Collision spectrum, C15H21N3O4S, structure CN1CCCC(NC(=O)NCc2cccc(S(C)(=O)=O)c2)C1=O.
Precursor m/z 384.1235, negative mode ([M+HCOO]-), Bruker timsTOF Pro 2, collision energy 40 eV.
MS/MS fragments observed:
m_z: [131.039, 153.067, 155.018, 182.028, 184.043, 195.003, 210.023, 338.116]
height: [15, 42, 70, 32, 49, 15, 100, 21]
ion: ["C8H5NO-", "C7H9N2O2-", "C7H7O2S-", "C8H8NO2S-", "C8H10NO2S-", null, "C9H8NO3S-", "C15H20N3O4S-"]
